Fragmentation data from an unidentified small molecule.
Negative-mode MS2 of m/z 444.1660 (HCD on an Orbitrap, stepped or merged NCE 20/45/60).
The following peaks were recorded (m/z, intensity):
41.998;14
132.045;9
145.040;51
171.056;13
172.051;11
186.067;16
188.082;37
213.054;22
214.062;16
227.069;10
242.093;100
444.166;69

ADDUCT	[M-H]-
NEUTRAL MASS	445.1750
DIAGNOSTIC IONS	41.998 = cyanate
FORMULA	C24H23N5O4
NP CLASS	Alkaloids > Anthranilic acid alkaloids
SMILES	CC1NC2N(C1=O)c1ccccc1C2(O)CC1C(=O)NC(C)c2nc3ccccc3c(=O)n21
NAME	Fumiquinazoline a
REPORTED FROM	Aspergillus fumigatus
